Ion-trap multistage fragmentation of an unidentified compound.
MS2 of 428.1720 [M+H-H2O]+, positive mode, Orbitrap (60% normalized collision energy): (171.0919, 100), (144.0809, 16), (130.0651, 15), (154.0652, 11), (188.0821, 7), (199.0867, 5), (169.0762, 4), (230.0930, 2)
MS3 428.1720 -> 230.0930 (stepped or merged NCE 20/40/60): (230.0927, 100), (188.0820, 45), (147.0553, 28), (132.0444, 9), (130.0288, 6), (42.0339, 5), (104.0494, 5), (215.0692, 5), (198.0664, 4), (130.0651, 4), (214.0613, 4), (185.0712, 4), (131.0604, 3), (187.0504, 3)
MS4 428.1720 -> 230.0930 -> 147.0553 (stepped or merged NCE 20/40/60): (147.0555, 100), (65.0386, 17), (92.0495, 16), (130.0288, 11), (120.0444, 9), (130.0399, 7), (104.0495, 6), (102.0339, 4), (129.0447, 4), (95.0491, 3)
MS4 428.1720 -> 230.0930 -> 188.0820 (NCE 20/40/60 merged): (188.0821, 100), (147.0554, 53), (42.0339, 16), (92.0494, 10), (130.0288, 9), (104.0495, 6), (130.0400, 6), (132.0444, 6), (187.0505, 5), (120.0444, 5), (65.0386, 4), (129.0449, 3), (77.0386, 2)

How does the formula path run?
C24H22N5O3+ -(C12H10N2O)-> C12H12N3O2+ -(C4H5NO)-> C8H7N2O+
C24H22N5O3+ -(C12H10N2O)-> C12H12N3O2+ -(C2H2O)-> C10H10N3O+
1. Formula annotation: C24H23N5O4
2. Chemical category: Diazanaphthalenes / Benzodiazines
3. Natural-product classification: Alkaloids; Anthranilic acid alkaloids
4. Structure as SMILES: CC1NC2N(C1=O)c1ccccc1C2(O)CC1C(=O)NC(C)c2nc3ccccc3c(=O)n21
5. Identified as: Fumiquinazoline a
6. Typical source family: Trichocomaceae
